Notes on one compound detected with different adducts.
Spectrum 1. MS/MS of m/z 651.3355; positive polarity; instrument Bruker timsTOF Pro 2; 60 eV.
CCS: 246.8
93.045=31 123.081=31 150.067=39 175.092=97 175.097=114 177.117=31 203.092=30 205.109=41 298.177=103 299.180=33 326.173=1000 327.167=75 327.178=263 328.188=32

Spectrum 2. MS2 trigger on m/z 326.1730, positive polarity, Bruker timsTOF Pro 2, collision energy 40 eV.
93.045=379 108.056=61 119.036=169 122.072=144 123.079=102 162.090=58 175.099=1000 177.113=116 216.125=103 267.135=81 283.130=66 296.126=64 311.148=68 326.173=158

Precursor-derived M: 325.1641 from 651.3355 as [2M+H]+; 325.1657 from 326.1730 as [M+H]+.
Give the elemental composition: C16H19N7O
Peak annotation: from the [M+H]+ precursor, 177.113 C9H13N4+; 175.099 C9H11N4+; 122.072 C6H8N3+; 119.036 C5H3N4+; 93.045 C5H5N2+
Structure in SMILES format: c1nc2nc(C(=O)N(C)Cc3cnccn3)cc(C(C)(C)C)n2n1
Compound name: 7-tert-butyl-N-methyl-N-[(pyrazin-2-yl)methyl]-[1,2,4]triazolo[1,5-a]pyrimidine-5-carboxamide
